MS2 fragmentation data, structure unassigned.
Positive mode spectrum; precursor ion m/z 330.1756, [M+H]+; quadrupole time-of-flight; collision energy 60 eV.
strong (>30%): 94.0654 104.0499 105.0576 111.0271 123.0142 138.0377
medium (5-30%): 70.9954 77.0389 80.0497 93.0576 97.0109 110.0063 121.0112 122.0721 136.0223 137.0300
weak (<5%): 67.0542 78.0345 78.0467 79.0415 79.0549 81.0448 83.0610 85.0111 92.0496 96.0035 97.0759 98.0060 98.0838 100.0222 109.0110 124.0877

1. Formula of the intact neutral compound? C17H23N5S
2. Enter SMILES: CN(Cc1ncccn1)C1CCN(Cc2cnc(C3CC3)s2)C1
